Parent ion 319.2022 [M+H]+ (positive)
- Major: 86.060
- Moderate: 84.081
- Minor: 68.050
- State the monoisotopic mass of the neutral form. 318.1943
- Molecular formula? C18H26N2O3
- What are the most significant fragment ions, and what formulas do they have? 86.060 C4H8NO+, 84.081 C5H10N+
- Resolved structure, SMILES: Cc1cccc(C)c1OC1CCN(C(=O)C2COCCN2)CC1
- Which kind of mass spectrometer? Bruker timsTOF Pro 2
- CE: 60 eV
- Collision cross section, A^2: 186.4
